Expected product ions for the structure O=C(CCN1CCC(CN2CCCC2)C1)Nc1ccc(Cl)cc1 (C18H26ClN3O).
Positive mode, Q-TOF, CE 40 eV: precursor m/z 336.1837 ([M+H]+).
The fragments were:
84.0811=100; 96.0817=5; 124.1123=7; 136.0396=2.
